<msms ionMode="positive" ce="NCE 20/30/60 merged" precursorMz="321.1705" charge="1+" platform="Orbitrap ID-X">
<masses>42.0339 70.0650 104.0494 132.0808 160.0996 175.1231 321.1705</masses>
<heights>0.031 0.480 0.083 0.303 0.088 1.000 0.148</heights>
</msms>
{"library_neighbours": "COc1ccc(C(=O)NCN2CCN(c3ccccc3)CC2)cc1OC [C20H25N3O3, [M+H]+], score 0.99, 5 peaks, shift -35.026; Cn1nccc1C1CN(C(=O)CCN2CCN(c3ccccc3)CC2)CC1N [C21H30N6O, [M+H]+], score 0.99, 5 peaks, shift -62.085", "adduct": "[M+H]+", "formula": "C19H20N4O", "smiles": "c1(N2CCN(Cc3nnc(-c4ccccc4)o3)CC2)ccccc1"}
